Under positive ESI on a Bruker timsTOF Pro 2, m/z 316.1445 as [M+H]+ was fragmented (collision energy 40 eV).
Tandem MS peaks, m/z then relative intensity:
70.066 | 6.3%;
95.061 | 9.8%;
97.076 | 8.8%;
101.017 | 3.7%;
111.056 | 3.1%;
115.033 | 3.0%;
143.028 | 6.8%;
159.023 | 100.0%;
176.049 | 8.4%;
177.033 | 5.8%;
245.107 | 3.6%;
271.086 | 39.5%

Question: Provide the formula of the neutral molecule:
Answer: C12H21N5O3S
Question: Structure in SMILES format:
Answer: CCNC(=O)N1CCC(NS(=O)(=O)c2cn(C)c(C)n2)C1
